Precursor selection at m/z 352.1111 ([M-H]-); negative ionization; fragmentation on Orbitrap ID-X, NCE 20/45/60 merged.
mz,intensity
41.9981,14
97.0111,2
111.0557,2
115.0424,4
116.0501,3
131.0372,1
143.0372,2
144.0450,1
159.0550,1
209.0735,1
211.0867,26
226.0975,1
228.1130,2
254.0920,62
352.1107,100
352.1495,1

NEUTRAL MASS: 353.1198
PRECURSOR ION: C19H18N3O2S-
FORMULA: C19H19N3O2S
GROUPS: amide; benzene ring; indole; pyrrolidine; thiophene
SMILES: O=C(Cc1ccsc1)NC1CCN(C(=O)c2ccc3cc[nH]c3c2)C1
